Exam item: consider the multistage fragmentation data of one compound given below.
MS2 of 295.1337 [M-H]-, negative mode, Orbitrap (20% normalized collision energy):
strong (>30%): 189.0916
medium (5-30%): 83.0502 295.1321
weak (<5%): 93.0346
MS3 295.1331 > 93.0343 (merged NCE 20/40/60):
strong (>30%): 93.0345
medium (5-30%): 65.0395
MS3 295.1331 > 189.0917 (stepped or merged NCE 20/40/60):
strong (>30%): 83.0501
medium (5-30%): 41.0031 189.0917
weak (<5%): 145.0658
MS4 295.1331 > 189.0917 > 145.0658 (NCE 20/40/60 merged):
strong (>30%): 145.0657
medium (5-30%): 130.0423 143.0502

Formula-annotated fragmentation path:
C19H19O3- -(C13H14O2)-> C6H5O-
C19H19O3- -(C7H6O)-> C12H13O2- -(C2H4O)-> C10H9O-
1. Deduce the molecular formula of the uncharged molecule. C19H20O3
2. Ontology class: Diarylheptanoids / Linear diarylheptanoids
3. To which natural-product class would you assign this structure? Shikimates and Phenylpropanoids > Diarylheptanoids
4. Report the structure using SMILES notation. O=C(C=CCCc1ccc(O)cc1)CCc1ccc(O)cc1
5. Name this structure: Platyphyllenone
6. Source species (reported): Betula platyphylla, Alnus japonica, Betula papyrifera and others
